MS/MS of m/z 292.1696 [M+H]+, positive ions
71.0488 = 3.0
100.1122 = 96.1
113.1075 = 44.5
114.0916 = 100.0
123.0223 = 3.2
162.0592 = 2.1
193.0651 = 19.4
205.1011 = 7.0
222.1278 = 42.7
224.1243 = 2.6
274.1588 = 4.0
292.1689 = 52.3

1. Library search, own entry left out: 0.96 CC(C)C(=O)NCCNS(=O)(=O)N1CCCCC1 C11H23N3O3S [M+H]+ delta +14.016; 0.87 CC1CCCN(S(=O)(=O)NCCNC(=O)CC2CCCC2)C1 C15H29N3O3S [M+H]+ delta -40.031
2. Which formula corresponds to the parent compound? C12H25N3O3S
3. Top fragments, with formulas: 114.0916 C6H12NO+, 113.1075 C6H13N2+, 100.1122 C6H14N+
4. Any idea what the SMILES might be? CC(C)C(=O)NCCNS(=O)(=O)N1CCCCCC1
5. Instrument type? Bruker timsTOF Pro 2
6. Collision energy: 20 eV
7. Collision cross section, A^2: 162.9
